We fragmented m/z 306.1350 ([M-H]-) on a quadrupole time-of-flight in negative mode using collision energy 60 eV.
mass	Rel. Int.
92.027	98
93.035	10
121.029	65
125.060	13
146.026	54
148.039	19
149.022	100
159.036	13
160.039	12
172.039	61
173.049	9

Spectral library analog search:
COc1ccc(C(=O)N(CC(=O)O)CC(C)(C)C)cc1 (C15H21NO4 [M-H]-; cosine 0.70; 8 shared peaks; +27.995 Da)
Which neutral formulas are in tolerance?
C12H17F4N5 (+0.9 ppm), C16H21NO5 (+1.0 ppm), C17H25NS2 (-1.8 ppm), C10H22N5O4P (+4.3 ppm), C12H22F5NS (+9.7 ppm); 25 CHNOPSFCl formulas within 10 ppm
Top-ranked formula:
C16H21NO5
Seeing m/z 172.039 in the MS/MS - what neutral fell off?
C6H14O3
Proposed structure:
COc1ccc(C(=O)NC2(C(=O)O)CCCCC2)c(OC)c1
